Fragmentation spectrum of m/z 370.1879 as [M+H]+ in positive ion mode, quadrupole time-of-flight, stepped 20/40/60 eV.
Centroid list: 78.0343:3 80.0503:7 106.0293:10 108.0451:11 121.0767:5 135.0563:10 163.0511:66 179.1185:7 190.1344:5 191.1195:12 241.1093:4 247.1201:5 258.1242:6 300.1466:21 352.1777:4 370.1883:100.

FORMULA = C19H23N5O3
SMILES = CNC(=O)c1ccc(C(=O)N2CCC3CCC32c2nnc(C(C)C)o2)cn1
